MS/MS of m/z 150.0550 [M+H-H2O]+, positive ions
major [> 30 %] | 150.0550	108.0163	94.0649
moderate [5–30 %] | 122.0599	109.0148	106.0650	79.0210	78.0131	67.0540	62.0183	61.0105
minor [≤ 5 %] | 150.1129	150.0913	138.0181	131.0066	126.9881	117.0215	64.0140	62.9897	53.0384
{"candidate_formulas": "C8H9NO3 (+0.3 ppm), C6H11F2NS (+1.6 ppm)", "formula": "C8H9NO3", "class": "Pyridine carboxaldehydes", "np_class": "Alkaloids > Nicotinic acid alkaloids > Pyridine alkaloids", "smiles": "Cc1ncc(CO)c(C=O)c1O", "name": "pyridoxal", "reported_from": "Homo sapiens", "instrument": "Orbitrap ID-X", "collision_energy": "NCE 20"}
